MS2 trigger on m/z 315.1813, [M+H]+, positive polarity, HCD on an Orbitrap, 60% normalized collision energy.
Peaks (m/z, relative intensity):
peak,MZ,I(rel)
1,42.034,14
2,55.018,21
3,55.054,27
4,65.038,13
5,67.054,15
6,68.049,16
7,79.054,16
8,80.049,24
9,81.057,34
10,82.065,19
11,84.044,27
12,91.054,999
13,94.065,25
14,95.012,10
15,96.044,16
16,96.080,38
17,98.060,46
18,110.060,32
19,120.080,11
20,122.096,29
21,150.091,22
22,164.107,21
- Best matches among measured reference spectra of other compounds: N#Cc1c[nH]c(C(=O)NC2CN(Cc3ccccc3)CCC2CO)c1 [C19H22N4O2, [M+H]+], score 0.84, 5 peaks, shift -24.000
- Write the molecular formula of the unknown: C17H22N4O2
- Annotated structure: CC(C)(O)c1cn(CC2CC(=O)N(Cc3ccccc3)C2)nn1
